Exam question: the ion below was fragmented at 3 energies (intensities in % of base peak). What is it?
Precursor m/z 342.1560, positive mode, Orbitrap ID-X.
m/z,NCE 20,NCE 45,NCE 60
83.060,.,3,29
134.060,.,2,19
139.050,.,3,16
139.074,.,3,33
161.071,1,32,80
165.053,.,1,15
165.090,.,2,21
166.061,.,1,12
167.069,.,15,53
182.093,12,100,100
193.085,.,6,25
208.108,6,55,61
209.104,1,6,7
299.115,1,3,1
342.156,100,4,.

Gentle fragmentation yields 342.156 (C17H20N5O3+) as the main ion, while stronger fragmentation makes 182.093 (C8H12N3O2+) the main ion.
adduct: [M+H]+
fragments: 208.108 C10H14N3O2+; 193.085 C9H11N3O2+; 182.093 C8H12N3O2+; 167.069 C7H9N3O2+; 166.061 C7H8N3O2+; 165.090 C8H11N3O+; 165.053 C7H7N3O2+; 161.071 C9H9N2O+
formula: C17H19N5O3
smiles: O(C)c1cc(OC)nc(N2CCN(c3nc4ccccc4o3)CC2)n1
